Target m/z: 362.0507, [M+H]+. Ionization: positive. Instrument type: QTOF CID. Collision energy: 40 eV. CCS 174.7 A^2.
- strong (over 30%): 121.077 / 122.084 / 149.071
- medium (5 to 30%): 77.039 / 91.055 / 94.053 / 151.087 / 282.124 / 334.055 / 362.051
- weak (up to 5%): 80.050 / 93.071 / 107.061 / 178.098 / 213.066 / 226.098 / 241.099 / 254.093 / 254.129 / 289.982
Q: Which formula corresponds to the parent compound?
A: C16H16BrN3O2
Q: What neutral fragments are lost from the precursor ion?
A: CO (carbon monoxide) to 334.055
Q: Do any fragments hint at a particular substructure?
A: 77.039 = phenyl
Q: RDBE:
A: 10
Q: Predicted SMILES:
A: C(=O)(c1cc(C)nnc1CC)N1CCOc2c(Br)cccc21
